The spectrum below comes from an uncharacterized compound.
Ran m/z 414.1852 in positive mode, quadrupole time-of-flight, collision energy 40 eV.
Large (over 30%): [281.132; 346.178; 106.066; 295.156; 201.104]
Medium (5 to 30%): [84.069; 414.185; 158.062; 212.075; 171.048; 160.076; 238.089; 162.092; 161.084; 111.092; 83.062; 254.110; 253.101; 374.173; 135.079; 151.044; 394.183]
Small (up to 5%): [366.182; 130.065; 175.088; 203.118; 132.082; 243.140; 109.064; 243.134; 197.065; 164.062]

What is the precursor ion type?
[M+H]+
Which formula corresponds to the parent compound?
C20H21F2N7O
Canonical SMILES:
O=C1C(N2CCN(c3ccc4nnc(C(F)F)n4n3)CC2)CCN1c1ccccc1
Compound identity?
3-{4-[3-(difluoromethyl)-[1,2,4]triazolo[4,3-b]pyridazin-6-yl]piperazin-1-yl}-1-phenylpyrrolidin-2-one
